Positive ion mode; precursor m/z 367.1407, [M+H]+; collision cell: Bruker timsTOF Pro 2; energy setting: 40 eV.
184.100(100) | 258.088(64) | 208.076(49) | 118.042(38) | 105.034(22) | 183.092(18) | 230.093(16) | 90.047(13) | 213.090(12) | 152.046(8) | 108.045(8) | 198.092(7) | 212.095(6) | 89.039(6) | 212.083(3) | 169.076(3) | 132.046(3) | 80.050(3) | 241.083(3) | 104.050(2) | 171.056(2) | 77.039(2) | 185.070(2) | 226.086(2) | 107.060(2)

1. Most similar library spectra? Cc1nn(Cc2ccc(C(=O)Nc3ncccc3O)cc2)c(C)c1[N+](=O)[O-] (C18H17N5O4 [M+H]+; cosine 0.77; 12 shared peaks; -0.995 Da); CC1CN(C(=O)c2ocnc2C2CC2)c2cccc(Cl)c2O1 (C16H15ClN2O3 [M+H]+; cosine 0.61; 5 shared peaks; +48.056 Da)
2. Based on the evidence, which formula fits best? C19H18N4O4
3. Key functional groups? amide, phenol, nitro, benzene ring, pyrazole
4. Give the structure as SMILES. Cc1nn(Cc2ccc(C(=O)Nc3ccccc3O)cc2)c(C)c1[N+](=O)[O-]
5. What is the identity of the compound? 4-[(3,5-dimethyl-4-nitro-1H-pyrazol-1-yl)methyl]-N-(2-hydroxyphenyl)benzamide
